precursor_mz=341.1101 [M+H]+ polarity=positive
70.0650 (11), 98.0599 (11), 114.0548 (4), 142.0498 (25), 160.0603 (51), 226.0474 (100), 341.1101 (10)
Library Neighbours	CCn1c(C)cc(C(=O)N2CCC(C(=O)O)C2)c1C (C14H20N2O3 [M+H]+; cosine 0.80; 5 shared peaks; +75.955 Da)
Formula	C16H15F3N2O3
Fragments	226.0474 C11H7F3NO+, 142.0498 C6H8NO3+, 70.0650 C4H8N+
Smiles	C1(C(=O)O)CCN(C(=O)c2cc3cc(C(F)(F)F)ccc3n2C)C1
Instrument	Orbitrap ID-X
Collision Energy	NCE 20%
